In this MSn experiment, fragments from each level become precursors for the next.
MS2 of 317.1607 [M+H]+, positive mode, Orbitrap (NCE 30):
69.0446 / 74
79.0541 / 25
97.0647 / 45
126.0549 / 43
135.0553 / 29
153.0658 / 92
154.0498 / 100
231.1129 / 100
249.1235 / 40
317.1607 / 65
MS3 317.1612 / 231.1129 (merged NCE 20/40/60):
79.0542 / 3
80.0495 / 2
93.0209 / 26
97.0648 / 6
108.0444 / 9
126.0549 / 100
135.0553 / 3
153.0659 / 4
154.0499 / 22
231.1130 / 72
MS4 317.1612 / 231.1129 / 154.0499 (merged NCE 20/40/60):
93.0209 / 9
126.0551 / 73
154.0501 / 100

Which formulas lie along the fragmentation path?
C16H21N4O3+, minus C3H6N2O gives C13H15N2O2+
Q: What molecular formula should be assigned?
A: C16H20N4O3
Q: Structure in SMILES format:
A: COc1cccc(C(=O)NC2CC(Cn3ccnc3)CC2O)n1
